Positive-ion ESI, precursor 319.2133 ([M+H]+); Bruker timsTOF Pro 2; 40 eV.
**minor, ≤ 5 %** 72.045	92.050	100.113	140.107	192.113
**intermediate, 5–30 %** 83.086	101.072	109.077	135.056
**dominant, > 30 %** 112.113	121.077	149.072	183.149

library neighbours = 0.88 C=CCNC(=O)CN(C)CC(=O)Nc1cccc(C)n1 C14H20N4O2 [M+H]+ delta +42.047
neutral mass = 318.2056
candidate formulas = C17H26N4O2 (+1.4 ppm), C14H27FN4O3 (-2.2 ppm), C15H25F3N4 (+9.1 ppm), C14H30N4O2S (-9.2 ppm); 15 CHNOPSFCl formulas within 10 ppm
formula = C17H26N4O2
fragments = 149.072 C8H9N2O+; 121.077 C7H9N2+; 112.113 C7H14N+
rdbe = 7
smiles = Cc1cccc(NC(=O)CN(C)CC(=O)NC2CCCCC2)n1
